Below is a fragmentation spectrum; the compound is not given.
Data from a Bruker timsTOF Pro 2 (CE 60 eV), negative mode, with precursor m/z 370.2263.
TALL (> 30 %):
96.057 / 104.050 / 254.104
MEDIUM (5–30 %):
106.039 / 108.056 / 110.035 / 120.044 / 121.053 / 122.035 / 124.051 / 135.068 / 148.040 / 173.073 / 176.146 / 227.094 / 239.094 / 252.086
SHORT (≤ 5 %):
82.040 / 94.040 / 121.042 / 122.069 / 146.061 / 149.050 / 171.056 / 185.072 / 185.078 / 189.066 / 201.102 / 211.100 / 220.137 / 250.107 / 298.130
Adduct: [M-H]-. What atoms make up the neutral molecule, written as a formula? C20H29N5O2. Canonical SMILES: CCCCN(CC)c1ccc(C(=O)N2CCOC(c3nc(C)n[nH]3)C2)cc1.
